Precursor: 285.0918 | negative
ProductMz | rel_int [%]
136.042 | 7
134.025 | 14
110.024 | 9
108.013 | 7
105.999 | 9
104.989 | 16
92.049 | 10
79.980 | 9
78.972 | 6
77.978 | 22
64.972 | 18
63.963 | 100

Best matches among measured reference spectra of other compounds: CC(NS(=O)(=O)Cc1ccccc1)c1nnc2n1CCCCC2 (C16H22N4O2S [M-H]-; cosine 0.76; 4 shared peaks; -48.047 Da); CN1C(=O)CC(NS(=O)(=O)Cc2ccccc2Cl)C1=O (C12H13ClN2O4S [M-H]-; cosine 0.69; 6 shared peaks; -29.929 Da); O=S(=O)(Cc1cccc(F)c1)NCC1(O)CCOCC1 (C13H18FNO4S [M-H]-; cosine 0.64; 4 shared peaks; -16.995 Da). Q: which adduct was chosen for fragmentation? [M-H]-. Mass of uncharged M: 286.0987. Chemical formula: C12H18N2O4S. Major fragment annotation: 134.025 C7H4NO2-; 104.989 C2H3NO2S-; 77.978 CH2O2S-; 64.972 HO2S-; 63.963 O2S-. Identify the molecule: N-[1-(furan-3-carbonyl)piperidin-4-yl]ethane-1-sulfonamide. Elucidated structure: CCS(=O)(=O)NC1CCN(C(=O)c2ccoc2)CC1. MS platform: Bruker timsTOF Pro 2. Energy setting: 60 eV. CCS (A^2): 167.3.
